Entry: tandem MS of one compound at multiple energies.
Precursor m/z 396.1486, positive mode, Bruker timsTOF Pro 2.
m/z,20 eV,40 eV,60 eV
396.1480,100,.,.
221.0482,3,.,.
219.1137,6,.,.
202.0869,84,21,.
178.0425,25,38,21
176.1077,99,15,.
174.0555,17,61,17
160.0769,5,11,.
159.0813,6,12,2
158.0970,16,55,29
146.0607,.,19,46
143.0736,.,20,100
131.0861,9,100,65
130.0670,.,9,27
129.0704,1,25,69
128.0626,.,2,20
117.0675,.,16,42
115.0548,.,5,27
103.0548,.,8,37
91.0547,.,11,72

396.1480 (C22H23ClN3O2+) dominates at low energy and 143.0736 (C10H9N+) at high energy.
adduct	[M+H]+
fragments	202.0869 C12H12NO2+; 178.0425 C10H9ClN+; 176.1077 C11H14NO+; 174.0555 C10H8NO2+; 160.0769 C10H10NO+; 159.0813 C11H11O+; 158.0970 C11H12N+; 146.0607 C9H8NO+
formula	C22H22ClN3O2
smiles	O=C(NCCc1c[nH]c2cc(Cl)ccc12)N1CCC2(C1)OCc1ccccc12
